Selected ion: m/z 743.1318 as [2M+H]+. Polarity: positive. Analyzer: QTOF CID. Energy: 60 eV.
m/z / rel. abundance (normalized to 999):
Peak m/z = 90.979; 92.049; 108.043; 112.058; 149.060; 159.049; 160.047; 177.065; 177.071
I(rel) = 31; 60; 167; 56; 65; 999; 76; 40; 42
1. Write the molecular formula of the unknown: C16H15F2NO5S
2. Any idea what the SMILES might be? O=S(=O)(Nc1ccc(OC(F)F)cc1)c1ccc(CCC(=O)O)cc1
